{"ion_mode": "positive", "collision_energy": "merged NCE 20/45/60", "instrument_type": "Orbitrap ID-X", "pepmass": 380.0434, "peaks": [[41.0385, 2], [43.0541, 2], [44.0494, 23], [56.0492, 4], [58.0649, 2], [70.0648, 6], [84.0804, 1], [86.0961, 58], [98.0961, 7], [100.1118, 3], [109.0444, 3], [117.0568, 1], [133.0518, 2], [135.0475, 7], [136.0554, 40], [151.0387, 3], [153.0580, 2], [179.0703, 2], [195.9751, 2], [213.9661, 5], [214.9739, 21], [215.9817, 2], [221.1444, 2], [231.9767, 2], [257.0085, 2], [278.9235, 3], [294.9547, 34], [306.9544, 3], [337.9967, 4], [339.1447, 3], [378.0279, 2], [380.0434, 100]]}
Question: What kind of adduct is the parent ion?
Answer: [M+H]+
Question: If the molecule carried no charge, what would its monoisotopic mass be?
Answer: 379.0365
Question: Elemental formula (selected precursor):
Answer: C13H20BrFN3O2S+
Question: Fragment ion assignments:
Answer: 56.0492 C3H6N+; 44.0494 C2H6N+
Question: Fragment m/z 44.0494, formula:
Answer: C2H6N+
Question: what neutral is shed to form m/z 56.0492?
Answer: C10H14BrFN2O2S
Question: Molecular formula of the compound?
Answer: C13H19BrFN3O2S
Question: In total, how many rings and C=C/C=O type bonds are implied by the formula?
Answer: 5
Question: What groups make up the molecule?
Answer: tertiary amine, aniline nitrogen, sulfonamide, benzene ring, piperazine, aryl fluoride, aryl bromide
Question: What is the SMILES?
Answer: CCCN1CCN(c2c(F)cc(S(N)(=O)=O)cc2Br)CC1
